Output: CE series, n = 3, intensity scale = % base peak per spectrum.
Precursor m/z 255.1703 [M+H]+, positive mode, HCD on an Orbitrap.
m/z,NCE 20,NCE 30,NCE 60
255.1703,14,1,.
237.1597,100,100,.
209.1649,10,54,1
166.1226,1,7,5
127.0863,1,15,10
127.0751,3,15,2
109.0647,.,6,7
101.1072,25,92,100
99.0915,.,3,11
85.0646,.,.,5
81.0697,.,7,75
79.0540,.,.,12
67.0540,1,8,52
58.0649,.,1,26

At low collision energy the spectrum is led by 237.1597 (C13H21N2O2+); at high energy, 101.1072 (C5H13N2+) takes over.
What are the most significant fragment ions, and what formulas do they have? 237.1597 C13H21N2O2+; 209.1649 C12H21N2O+; 127.0863 C6H11N2O+; 127.0751 C7H11O2+; 101.1072 C5H13N2+; 99.0915 C5H11N2+; 81.0697 C6H9+; 79.0540 C6H7+
Which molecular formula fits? C13H22N2O3
Propose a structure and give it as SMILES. CN1CCN(C(=O)CC2(C(=O)O)CCCC2)CC1
